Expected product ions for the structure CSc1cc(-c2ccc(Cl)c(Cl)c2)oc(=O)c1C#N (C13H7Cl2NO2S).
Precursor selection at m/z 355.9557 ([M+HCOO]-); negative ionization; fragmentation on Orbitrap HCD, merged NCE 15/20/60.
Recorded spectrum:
44.9976,100
219.9715,8
267.9751,4 <C12H8Cl2NS->
295.9335,7 <C12H4Cl2NO2S->
311.9648,6 <C13H8Cl2NO2S->
